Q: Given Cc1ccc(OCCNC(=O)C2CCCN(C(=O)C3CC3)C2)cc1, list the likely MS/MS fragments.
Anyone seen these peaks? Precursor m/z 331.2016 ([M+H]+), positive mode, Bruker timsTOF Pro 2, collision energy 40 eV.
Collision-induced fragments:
84.0814 95 [C5H10N+]
91.0543 2 [C7H7+]
107.0858 2 [C8H11+]
110.0603 5 [C6H8NO+]
112.0761 100 [C6H10NO+]
123.0923 3 [C7H11N2+]
126.0918 2 [C7H12NO+]
135.0811 5 [C9H11O+]
137.1079 6 [C8H13N2+]
138.0915 7 [C8H12NO+]
138.1153 5 [C8H14N2+]
152.1075 44 [C9H14NO+]
155.1183 4 [C8H15N2O+]
164.1072 6 [C10H14NO+]
180.1025 5 [C10H14NO2+]
181.0998 2
223.1446 3 [C12H19N2O2+]
234.1496 11 [C14H20NO2+]
245.1654 15 [C15H21N2O+]
263.1761 18 [C15H23N2O2+]
Ion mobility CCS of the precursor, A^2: 181.1
